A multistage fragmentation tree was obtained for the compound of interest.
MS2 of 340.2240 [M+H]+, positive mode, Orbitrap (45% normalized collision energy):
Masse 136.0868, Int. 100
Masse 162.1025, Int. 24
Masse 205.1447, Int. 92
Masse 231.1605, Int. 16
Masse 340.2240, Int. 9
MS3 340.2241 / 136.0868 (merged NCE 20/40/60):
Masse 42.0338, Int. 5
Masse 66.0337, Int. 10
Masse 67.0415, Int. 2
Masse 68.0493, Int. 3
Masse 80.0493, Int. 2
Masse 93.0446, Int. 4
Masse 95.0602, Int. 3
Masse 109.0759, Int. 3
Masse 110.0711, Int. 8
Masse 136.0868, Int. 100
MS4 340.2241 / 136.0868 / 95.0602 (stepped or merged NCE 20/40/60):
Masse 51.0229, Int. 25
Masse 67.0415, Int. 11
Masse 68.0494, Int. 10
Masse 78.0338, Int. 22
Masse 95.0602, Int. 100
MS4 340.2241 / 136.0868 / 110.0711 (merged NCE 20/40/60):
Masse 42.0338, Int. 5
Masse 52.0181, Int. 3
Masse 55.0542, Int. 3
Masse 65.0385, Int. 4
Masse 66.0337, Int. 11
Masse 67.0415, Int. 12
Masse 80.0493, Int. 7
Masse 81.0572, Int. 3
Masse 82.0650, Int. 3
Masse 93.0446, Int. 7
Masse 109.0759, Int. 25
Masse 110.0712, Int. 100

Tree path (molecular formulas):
C18H26N7+, minus C11H16N4 gives C7H10N3+, minus C2H3N gives C5H7N2+
C18H26N7+, minus C11H16N4 gives C7H10N3+, minus C2H2 gives C5H8N3+
Formula	C18H25N7
Smiles	Cc1ccc(N2CCN(c3nc(C)cc(N4CCCC4)n3)CC2)nn1
